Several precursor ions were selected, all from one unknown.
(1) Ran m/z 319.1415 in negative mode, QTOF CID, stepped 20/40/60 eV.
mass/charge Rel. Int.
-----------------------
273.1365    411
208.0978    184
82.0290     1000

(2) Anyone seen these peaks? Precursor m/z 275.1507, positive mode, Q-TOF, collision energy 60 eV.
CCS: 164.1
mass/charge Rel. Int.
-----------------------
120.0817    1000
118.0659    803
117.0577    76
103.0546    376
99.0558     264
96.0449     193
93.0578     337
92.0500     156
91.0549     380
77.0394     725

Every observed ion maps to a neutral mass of 274.1433 from 319.1415 as [M+HCOO]-; 274.1434 from 275.1507 as [M+H]+.
Q: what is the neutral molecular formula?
C14H18N4O2
Determine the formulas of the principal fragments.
from the [M+HCOO]- precursor, 273.1365 C14H17N4O2-, 82.0290 C4H4NO-
Structure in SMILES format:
Cc1cc(CNC(=O)NCCNc2ccccc2)no1
What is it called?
3-[(5-methyl-1,2-oxazol-3-yl)methyl]-1-[2-(phenylamino)ethyl]urea
